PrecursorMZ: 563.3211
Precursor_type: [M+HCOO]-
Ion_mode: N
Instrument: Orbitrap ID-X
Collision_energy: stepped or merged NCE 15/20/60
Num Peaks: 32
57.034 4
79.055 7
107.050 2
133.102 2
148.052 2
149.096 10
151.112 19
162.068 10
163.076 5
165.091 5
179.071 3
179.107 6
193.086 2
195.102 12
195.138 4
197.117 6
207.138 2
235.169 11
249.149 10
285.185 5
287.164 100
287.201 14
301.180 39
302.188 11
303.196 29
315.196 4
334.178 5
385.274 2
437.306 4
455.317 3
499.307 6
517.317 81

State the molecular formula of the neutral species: C30H46O7
Into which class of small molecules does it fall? Prenol lipids
State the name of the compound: Ganoderic Acid C2
What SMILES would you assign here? CC(CC(=O)CC(C)C1CC(O)C2(C)C3=C(C(=O)CC12C)C1(C)CCC(O)C(C)(C)C1CC3O)C(=O)O
Natural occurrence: Ganoderma lucidum
